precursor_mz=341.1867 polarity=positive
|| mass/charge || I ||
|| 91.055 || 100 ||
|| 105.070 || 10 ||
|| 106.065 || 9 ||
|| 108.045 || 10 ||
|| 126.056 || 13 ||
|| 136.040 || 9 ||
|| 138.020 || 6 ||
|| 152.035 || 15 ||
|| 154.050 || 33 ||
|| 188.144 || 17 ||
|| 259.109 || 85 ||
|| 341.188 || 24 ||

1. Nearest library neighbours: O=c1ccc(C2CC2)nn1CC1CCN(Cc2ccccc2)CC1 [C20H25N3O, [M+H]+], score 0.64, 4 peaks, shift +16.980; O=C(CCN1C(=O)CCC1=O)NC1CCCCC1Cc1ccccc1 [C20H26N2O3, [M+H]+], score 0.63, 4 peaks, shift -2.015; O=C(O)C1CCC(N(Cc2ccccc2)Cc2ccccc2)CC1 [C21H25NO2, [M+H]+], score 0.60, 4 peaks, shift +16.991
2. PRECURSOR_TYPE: [M+H]+
3. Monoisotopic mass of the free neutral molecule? 340.1787
4. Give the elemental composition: C20H24N2O3
5. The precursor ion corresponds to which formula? C20H25N2O3+
6. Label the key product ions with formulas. 259.109 C14H15N2O3+; 154.050 C7H8NO3+; 91.055 C7H7+
7. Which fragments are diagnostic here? 91.055 = benzyl/tropylium
8. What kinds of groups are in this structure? amide, methoxy, benzene ring, pyridine
9. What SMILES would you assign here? COc1cc(=O)[nH]cc1C(=O)N(Cc1ccccc1)C1CCCCC1
10. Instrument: Bruker timsTOF Pro 2
11. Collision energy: 40 eV
12. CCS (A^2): 184.8
